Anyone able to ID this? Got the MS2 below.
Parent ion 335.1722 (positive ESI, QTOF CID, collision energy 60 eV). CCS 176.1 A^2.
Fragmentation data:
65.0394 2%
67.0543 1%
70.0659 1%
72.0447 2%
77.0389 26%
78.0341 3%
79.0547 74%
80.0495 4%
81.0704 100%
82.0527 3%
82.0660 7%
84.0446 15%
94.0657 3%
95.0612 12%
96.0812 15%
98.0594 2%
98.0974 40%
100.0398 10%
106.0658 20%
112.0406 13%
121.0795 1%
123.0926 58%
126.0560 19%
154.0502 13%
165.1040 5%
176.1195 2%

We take [M+H]+, so the intact neutral weighs 335.1722 - 1.0073 = 334.1649 Da.
We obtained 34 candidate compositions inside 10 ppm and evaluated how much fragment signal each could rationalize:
C13H23FN4O5 -1.0 ppm, 100%
C16H22N4O4 +2.4 ppm, 100%
C14H27N2O5P -2.5 ppm, 100%
C14H19FN8O -5.0 ppm, 100%
No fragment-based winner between C16H22N4O4 and C13H23FN4O5; C16H22N4O4 is assigned (+2.4 ppm, RDBE 8).
Formulas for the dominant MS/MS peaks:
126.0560 C6H8NO2+, loss of C10H15N3O2
123.0926 C7H11N2+, loss of C9H12N2O4
106.0658 C7H8N+, loss of C9H15N3O4
98.0974 C6H12N+, loss of C10H11N3O4
96.0812 C6H10N+, loss of C10H13N3O4
84.0446 C4H6NO+, loss of C12H17N3O3
81.0704 C6H9+, loss of C10H14N4O4
79.0547 C6H7+, loss of C10H16N4O4
77.0389 C6H5+, loss of C10H18N4O4
Answer: C16H22N4O4, Cc1nc(C2(NC(=O)CCN3C(=O)CCC3=O)CCCCC2)no1
